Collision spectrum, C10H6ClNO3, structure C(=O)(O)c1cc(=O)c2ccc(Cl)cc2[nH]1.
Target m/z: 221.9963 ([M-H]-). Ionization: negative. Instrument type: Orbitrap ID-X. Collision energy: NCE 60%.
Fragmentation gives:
142.029  999 <C9H4NO-> | 114.034  157 <C8H4N-> | 178.006  128 <C9H5ClNO->
